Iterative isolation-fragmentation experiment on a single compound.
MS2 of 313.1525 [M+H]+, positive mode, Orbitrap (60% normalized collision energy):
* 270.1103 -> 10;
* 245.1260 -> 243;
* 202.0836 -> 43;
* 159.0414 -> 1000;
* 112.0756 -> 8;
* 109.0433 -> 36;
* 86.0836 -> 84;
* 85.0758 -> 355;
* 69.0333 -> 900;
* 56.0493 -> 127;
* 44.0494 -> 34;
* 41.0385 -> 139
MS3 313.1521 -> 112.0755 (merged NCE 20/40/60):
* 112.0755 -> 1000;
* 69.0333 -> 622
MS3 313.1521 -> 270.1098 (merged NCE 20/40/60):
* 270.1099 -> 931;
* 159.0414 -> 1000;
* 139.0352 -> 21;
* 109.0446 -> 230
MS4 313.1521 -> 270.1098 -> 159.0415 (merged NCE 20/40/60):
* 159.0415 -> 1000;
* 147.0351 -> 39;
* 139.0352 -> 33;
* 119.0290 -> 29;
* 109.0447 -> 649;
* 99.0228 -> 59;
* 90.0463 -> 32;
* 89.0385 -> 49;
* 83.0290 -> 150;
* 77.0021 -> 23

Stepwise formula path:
C16H20F3N2O+ -(C10H10F3N)-> C6H10NO+
C16H20F3N2O+ -(C2H5N)-> C14H15F3NO+ -(C6H9NO)-> C8H6F3+
1. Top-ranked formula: C16H19F3N2O
2. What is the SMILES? O=C(C1CC1)N1CCN(Cc2ccc(C(F)(F)F)cc2)CC1
3. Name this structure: 1-cyclopropanecarbonyl-4-{[4-(trifluoromethyl)phenyl]methyl}piperazine
